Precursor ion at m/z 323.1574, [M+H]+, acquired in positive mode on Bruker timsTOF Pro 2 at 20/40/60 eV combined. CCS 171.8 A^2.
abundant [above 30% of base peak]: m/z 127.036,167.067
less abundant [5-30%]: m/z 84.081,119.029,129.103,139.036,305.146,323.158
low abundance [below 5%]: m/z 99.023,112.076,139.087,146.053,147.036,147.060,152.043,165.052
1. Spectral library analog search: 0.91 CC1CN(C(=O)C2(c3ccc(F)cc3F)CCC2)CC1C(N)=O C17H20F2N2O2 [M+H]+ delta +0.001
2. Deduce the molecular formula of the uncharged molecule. C17H20F2N2O2
3. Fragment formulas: 167.067 C10H9F2+; 139.036 C8H5F2+; 127.036 C7H5F2+
4. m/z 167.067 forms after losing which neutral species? C7H12N2O2
5. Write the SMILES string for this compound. O=C1NCCCCC1NC(=O)C1(c2ccc(F)cc2F)CCC1
